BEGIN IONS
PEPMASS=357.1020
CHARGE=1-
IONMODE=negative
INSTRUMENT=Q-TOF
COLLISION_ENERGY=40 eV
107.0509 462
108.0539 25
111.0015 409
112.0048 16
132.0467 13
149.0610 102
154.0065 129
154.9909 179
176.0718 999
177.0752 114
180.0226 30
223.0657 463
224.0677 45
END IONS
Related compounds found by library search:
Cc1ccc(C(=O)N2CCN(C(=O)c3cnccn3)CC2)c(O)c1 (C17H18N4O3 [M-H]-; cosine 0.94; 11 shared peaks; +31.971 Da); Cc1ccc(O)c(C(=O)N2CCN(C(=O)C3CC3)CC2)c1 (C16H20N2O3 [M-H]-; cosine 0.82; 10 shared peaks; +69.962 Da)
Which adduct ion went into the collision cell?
[M-H]-
Possible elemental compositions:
C19H19ClN2O3 (+2.4 ppm), C10H15FN10O2S (+2.4 ppm), C11H24FN4O2PS2 (+8.5 ppm), C9H14F4N8O3 (-9.0 ppm); 106 CHNOPSFCl formulas within 10 ppm
What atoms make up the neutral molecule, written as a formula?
C19H19ClN2O3
For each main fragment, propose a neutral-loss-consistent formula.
223.0657 C11H12ClN2O-, 176.0718 C10H10NO2-, 154.0065 C7H5ClNO-, 149.0610 C9H9O2-, 111.0015 C6H4Cl-, 107.0509 C7H7O-
What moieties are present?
amide, phenol, benzene ring, piperazine, aryl chloride
Tentative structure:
c1cc(C(=O)N2CCN(C(=O)c3ccc(C)cc3O)CC2)ccc1Cl
